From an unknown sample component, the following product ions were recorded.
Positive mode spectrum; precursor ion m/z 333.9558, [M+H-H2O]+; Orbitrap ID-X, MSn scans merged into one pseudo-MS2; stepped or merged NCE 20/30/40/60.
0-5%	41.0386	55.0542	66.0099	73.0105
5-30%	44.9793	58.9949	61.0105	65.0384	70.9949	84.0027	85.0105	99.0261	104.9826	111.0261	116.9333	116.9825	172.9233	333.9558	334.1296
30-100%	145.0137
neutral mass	350.9598
formula	C11H14BrNO3S2
rdbe	5
groups	amide, alcohol, thioether, furan, aryl bromide
smiles	O=C(NCC1(O)CSCCSC1)c1ccc(Br)o1
name	5-Bromo-N-[(6-hydroxy-1,4-dithiepan-6-yl)methyl]furan-2-carboxamide
